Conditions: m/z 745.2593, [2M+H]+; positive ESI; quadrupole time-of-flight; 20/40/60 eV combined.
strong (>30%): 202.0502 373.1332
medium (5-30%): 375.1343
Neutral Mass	372.1256
Formula	C18H20N4O3S
Smiles	CCC(CC)c1nnc(NC(=O)c2cccc(N3C(=O)CCC3=O)c2)s1
